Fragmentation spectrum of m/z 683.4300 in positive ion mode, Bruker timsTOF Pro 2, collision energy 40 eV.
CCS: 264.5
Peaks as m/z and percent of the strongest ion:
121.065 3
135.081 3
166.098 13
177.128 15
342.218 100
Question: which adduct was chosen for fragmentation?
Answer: [2M+H]+
Question: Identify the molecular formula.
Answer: C20H27N3O2
Question: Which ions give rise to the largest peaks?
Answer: 342.218 C20H28N3O2+, 177.128 C12H17O+, 166.098 C8H12N3O+
Question: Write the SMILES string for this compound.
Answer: O(C)c1ccccc1C(NC(=O)N(C)Cc1ccncc1)C(C)(C)C
